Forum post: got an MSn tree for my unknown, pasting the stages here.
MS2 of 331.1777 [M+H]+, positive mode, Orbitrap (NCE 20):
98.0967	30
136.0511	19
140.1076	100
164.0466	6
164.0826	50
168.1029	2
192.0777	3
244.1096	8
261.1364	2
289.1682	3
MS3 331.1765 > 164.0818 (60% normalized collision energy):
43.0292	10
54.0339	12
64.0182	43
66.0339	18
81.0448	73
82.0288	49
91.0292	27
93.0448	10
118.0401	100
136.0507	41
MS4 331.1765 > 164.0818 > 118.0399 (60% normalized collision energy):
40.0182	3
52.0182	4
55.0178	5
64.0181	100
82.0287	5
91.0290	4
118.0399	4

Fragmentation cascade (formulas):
C17H23N4O3+ -(C9H13NO2)-> C8H10N3O+ -(C2H6O)-> C6H4N3+
1. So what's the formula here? C17H22N4O3
2. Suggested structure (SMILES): CCOc1ncccc1-c1noc(C(NC(C)=O)C2CCCC2)n1
